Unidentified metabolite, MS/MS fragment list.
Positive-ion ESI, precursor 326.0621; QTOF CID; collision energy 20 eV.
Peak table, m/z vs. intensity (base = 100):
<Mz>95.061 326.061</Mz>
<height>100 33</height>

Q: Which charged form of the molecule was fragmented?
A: [M+H]+
Q: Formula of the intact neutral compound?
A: C12H16BrN5O
Q: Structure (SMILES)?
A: CCc1n[nH]c(C(=O)N(C)Cc2nccn2C)c1Br
Q: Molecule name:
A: 4-bromo-3-ethyl-N-methyl-N-[(1-methyl-1H-imidazol-2-yl)methyl]-1H-pyrazole-5-carboxamide
